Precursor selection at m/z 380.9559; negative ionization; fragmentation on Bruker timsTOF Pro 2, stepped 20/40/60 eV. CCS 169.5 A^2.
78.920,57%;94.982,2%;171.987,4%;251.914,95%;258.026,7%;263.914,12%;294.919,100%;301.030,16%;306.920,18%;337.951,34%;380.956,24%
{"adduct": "[M-H]-", "neutral_mass": "381.9634", "formula": "C11H12BrFN2O5S", "fragments": "294.919 C7H5BrFN2O3S-, 251.914 C6H4BrFNO2S-, 78.920 Br-", "name": "methyl 3-(2-bromo-5-carbamoyl-4-fluorobenzenesulfonamido)propanoate", "smiles": "COC(=O)CCNS(=O)(=O)c1cc(C(N)=O)c(F)cc1Br"}
